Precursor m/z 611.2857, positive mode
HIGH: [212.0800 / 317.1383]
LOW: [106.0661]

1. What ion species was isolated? [2M+Na]+
2. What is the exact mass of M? 294.1481
3. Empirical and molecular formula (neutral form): C17H18N4O
4. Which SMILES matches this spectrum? CCC(=O)Nc1nc2ccccc2n1CCc1ccccn1
5. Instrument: Bruker timsTOF Pro 2
6. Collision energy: 40 eV
7. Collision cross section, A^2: 244.3
